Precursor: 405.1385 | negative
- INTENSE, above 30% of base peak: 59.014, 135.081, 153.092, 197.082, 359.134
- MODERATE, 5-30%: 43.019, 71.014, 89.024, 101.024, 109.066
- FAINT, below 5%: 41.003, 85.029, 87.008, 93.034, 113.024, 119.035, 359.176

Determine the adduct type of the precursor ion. [M+HCOO]-. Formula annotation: C16H24O9. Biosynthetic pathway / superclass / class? Terpenoids; Monoterpenoids. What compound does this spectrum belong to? 8-Epideoxyloganic acid. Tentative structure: C1(O)C(O)C(CO)OC(OC2OC=C(C(=O)O)C3CCC(C)C23)C1O. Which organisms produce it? Argylia radiata, Nepeta cataria and others. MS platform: Orbitrap ID-X, MSn scans merged into one pseudo-MS2. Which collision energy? merged NCE 15/20/40/60.
